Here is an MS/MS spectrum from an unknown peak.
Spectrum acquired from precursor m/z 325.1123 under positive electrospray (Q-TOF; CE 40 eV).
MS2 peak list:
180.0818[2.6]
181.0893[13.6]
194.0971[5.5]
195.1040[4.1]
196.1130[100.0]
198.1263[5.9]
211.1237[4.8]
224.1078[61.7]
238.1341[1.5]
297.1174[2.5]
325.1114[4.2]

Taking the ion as [M+H]+, the neutral mass is 325.1123 - 1.0073 = 324.1050 Da.
Formula: C17H16N4OS, +1.7 ppm, RDBE 12 (one of 64 candidates at 10 ppm).
Product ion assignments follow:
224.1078 C15H14NO+, loss of C2H3N3S
211.1237 C14H15N2+, loss of C3H2N2OS
198.1263 C14H16N+, loss of C3HN3OS
196.1130 C14H14N+, loss of C3H3N3OS
195.1040 C14H13N+, loss of C3H4N3OS
194.0971 C14H12N+, loss of C3H5N3OS
181.0893 C13H11N+, loss of C4H6N3OS
Annotated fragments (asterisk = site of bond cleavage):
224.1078 *C(=O)c1c2c(nc3ccc(C)cc13)CCCC2
198.1263 *c1c2c(nc3ccc(C)cc13)CCCC2
196.1130 *c1c2c(nc3ccc(C)cc13)CCCC2
195.1040 *c1c2c(nc3ccc(C)cc13)CCCC2
Candidate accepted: Cc1ccc2nc3c(c(C(=O)Nc4nncs4)c2c1)CCCC3, C17H16N4OS.
